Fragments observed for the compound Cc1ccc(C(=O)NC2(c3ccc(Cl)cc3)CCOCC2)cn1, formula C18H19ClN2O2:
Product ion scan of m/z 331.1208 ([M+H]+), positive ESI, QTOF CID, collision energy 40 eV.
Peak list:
• 92.050=9
• 94.066=13
• 120.045=3
• 137.072=100
CCS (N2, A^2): 187.4
